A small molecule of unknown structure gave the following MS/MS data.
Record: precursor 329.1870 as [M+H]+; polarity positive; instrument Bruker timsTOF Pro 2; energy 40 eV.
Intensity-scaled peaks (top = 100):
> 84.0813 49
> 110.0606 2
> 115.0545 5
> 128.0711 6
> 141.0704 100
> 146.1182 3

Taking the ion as [M+H]+, the neutral mass is 329.1870 - 1.0073 = 328.1797 Da.
38 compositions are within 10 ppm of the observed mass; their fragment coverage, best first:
C19H24N2O3 +3.1 ppm, 100%
C10H26FN6O3P +2.8 ppm, 96%
C9H22F2N8O3 +4.4 ppm, 96%
best_formula=C19H24N2O3 ppm_error=+3.1 rdbe=9
Interpretation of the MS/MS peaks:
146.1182 C7H16NO2+, loss of C12H9NO
141.0704 C11H9+, loss of C8H16N2O3
128.0711 C6H10NO2+, loss of C13H15NO
84.0813 C5H10N+, loss of C14H15NO3; tetrahydropyridinium (piperidine type)
Substructure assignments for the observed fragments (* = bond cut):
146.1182 *N1CCCC(OCCO)C1
141.0704 *Cc1cccc2ccccc12
128.0711 *OC1CCCN(C(*)=O)C1
84.0813 *C1CCCN(*)C1
Identity: 3-(2-hydroxyethoxy)-N-[(naphthalen-1-yl)methyl]piperidine-1-carboxamide, C19H24N2O3, structure O=C(NCc1cccc2ccccc12)N1CCCC(OCCO)C1.
The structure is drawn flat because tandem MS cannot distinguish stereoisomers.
